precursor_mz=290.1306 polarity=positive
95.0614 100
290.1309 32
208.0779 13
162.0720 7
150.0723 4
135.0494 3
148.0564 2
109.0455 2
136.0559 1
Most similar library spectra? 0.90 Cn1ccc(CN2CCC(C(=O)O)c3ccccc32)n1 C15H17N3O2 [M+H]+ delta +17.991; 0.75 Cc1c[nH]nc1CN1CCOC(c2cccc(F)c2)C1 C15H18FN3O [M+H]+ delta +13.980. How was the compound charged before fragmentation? [M+H]+. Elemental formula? C15H16FN3O2. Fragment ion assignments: 208.0779 C11H11FNO2+; 162.0720 C10H9FN+; 150.0723 C9H9FN+. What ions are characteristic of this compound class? 109.0455 = fluorobenzyl. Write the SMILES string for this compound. Cn1ccnc1CN1CC(C(=O)O)Cc2cc(F)ccc21. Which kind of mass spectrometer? Bruker timsTOF Pro 2. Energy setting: 20/40/60 eV combined. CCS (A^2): 162.0.
